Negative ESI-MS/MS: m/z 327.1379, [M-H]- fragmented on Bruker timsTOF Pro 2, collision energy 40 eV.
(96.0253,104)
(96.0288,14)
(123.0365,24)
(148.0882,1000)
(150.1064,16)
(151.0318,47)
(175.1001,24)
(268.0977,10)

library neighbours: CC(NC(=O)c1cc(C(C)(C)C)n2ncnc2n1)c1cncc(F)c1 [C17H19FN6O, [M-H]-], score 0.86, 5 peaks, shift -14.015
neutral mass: 328.1448
candidate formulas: C8H19ClF2N10 (+0.3 ppm), C13H26F2N2OS2 (-0.9 ppm), C16H17FN6O (+1.2 ppm), C12H26Cl2N4O2 (+5.8 ppm), C10H19F3N6O3 (-5.8 ppm); 50 CHNOPSFCl formulas within 10 ppm
formula: C16H17FN6O
name: 7-tert-butyl-N-[(2-fluoropyridin-4-yl)methyl]-[1,2,4]triazolo[1,5-a]pyrimidine-5-carboxamide
smiles: c1cnc(F)cc1CNC(=O)c1cc(C(C)(C)C)n2ncnc2n1
